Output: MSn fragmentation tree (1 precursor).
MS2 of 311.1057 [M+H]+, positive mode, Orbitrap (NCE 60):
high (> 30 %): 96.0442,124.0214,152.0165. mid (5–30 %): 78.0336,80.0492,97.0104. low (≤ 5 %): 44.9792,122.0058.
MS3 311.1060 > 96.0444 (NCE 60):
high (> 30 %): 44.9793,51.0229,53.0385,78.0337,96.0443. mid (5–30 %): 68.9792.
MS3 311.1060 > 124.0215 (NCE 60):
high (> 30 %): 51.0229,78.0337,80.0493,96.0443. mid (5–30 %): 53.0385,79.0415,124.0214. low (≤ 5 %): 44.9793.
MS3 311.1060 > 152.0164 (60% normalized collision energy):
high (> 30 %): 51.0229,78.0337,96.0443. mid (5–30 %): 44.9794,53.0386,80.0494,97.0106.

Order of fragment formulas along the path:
C14H19N2O4S+ -(C9H13NO3S)-> C5H6NO+
C14H19N2O4S+ -(C8H13NO4)-> C6H6NS+
C14H19N2O4S+ -(C7H13NO3)-> C7H6NOS+
- Determine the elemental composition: C14H18N2O4S
- Which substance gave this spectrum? methyl 4-methoxy-1-(2-(methylthio)nicotinoyl)pyrrolidine-2-carboxylate
- Deduced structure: C1(C(=O)OC)CC(OC)CN1C(=O)c1cccnc1SC
